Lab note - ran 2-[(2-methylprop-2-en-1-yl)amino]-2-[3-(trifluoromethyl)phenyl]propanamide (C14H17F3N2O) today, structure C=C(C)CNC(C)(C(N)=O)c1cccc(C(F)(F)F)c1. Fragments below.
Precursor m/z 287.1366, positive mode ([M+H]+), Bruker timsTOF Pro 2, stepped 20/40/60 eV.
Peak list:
188.069 100 C9H9F3N+
242.116 98 C13H15F3N+
216.063 49 C10H9F3NO+
171.042 15 C9H6F3+
151.036 15
196.057 14 C10H8F2NO+
287.138 12 C14H18F3N2O+
168.062 4 C9H8F2N+
72.081 3 C4H10N+
159.042 3
167.031 2
